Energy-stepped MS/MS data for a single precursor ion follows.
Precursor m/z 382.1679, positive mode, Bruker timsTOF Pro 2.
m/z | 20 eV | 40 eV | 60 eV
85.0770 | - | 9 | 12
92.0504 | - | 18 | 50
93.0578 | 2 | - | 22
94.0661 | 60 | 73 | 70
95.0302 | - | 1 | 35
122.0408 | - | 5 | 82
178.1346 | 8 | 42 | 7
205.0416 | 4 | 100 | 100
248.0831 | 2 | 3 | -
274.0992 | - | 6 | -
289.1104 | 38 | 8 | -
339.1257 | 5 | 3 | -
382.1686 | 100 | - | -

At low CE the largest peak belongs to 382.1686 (C20H21FN5O2+); by high CE, 205.0416 (C10H6FN2O2+) is largest.
1. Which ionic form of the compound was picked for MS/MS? [M+H]+
2. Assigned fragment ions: 289.1104 C14H14FN4O2+; 205.0416 C10H6FN2O2+; 95.0302 C6H4F+; 85.0770 C4H9N2+
3. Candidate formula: C20H20FN5O2
4. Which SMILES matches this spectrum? O=C(c1nn(-c2ccc(F)cc2)cc1O)N1CCN(Cc2cccnc2)CC1
